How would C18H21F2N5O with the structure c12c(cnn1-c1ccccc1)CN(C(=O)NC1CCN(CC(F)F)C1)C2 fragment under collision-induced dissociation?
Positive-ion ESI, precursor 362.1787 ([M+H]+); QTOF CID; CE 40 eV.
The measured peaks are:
92.031  8% <C3H4F2N+>
130.066  7%
132.063  23% <C6H8F2N+>
134.078  78% <C6H10F2N+>
142.066  14% <C10H8N+>
149.053  33% <C5H7F2N2O+>
156.069  12%
157.077  34% <C10H9N2+>
159.092  41% <C7H12FN2O+>
167.061  11% <C8H8FN2O+>
169.077  94% <C8H10FN2O+>
171.093  11% <C8H12FN2O+>
177.084  100% <C7H11F2N2O+>
185.072  6%
186.103  67% <C8H13FN3O+>
212.083  94% <C12H10N3O+>
